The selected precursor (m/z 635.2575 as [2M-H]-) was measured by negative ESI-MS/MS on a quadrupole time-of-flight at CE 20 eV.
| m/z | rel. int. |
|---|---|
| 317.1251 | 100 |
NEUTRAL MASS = 318.1328
FORMULA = C15H18N4O4
FRAGMENTS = 317.1251 C15H17N4O4-
